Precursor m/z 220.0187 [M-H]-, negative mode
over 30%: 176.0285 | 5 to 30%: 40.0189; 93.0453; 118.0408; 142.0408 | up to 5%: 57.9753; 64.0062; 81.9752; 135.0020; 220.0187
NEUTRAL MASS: 221.0259
CANDIDATE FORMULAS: C9H7N3O2S (+0.4 ppm), C9H4F5N (-1.9 ppm), C5H10ClF2NO4 (-3.0 ppm), C6H11ClF3NS (+3.1 ppm), C4H10F3N3S2 (-3.8 ppm); 9 CHNOPSFCl formulas within 5 ppm
FORMULA: C9H7N3O2S
NEUTRAL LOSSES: CO2 (carbon dioxide) to 176.0285
SMILES: O=C(O)c1csc(Nc2ccccn2)n1
INSTRUMENT: Orbitrap ID-X
COLLISION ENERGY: merged NCE 15/20/60
